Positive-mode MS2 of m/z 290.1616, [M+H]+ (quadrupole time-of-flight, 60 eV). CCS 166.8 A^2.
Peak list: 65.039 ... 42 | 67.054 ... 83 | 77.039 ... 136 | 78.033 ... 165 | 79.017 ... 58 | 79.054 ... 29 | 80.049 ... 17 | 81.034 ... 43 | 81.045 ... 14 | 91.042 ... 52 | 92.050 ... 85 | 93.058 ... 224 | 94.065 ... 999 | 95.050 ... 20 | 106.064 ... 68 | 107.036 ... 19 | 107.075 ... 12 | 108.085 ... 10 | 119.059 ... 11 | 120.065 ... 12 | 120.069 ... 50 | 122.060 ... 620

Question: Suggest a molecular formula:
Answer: C14H19N5O2
Question: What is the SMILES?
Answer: COc1ccc(CN2CCOC(c3nncn3C)C2)cn1
